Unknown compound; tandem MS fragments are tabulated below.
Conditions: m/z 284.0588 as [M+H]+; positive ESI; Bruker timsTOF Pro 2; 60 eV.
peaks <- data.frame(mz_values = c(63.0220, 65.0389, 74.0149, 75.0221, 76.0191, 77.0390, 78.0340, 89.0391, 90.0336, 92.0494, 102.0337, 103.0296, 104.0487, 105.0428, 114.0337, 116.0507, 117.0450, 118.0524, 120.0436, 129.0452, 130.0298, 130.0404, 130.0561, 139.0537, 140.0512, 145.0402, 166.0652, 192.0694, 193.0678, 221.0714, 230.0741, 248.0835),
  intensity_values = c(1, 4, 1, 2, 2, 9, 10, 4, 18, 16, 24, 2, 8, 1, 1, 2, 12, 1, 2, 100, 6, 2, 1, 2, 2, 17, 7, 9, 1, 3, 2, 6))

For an [M+H]+ ion, the uncharged species has mass 284.0588 - 1.0073 = 283.0515 Da.
Elemental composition C15H10ClN3O (+1.0 ppm, RDBE 12), picked from 40 formulas within 10 ppm.
Observed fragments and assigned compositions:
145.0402 C8H5N2O+, loss of C7H6ClN
129.0452 C8H5N2+, loss of C7H6ClNO
117.0450 C7H5N2+, loss of C8H6ClNO
104.0487 C7H6N+, loss of C8H5ClN2O
102.0337 C7H4N+, loss of C8H7ClN2O
78.0340 C5H4N+, loss of C10H7ClN2O
77.0390 C6H5+, loss of C9H6ClN3O; phenyl
Our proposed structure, O=c1[nH]c(C(Cl)=Cc2cccnc2)nc2ccccc12, matches the formula C15H10ClN3O.
Isomers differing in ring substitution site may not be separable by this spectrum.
